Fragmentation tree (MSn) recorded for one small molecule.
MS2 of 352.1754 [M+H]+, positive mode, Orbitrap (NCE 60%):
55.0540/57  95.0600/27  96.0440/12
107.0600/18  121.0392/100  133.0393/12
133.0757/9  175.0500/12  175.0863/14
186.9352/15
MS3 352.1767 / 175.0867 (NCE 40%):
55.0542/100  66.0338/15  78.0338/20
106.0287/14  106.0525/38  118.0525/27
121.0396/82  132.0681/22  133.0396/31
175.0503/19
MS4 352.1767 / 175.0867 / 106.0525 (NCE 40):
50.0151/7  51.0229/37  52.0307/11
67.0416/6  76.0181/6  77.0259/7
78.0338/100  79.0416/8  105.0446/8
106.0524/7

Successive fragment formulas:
C19H22N5O2+, minus C9H11N3O gives C10H11N2O+, minus C4H5O gives C6H6N2+
{"formula": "C19H21N5O2", "smiles": "Cc1ccc(-c2[nH]nc(NC(=O)c3ccc(NCC4CC4)nc3)c2C)o1"}
